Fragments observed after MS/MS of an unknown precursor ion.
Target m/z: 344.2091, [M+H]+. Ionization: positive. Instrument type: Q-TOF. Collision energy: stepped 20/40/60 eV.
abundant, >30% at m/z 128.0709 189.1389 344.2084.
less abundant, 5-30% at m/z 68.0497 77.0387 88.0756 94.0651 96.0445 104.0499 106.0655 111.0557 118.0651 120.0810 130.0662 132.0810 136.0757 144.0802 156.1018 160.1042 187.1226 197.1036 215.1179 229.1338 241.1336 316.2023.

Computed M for [M+H]+: 344.2091 - 1.0073 = 343.2018
Formula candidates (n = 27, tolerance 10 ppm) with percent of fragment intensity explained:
C15H26FN5O3 -0.4 ppm, 81%
C18H25N5O2 +2.9 ppm, 95%
C15H29N5O2S -6.9 ppm, 80%
The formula C18H25N5O2 best accounts for the observed fragments, at +2.9 ppm and RDBE 9.
Sub-formulas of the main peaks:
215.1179 C13H15N2O+, loss of C5H11N3O
189.1389 C12H17N2+, loss of C6H9N3O2
132.0810 C9H10N+, loss of C9H16N4O2
130.0662 C9H8N+, loss of C9H18N4O2
96.0445 C5H6NO+, loss of C13H20N4O
Substructure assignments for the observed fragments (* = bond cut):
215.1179 *C(=O)N1CCN(c2ccccc2)CC1CC
189.1389 *N1CCN(c2ccccc2)CC1CC
132.0810 *CCN(C*)c1ccccc1
130.0662 *CCN(C*)c1ccccc1
So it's C1CN(c2ccccc2)CC(CC)N1C(=O)c1cn(CCOC)nn1, which fits C18H25N5O2.
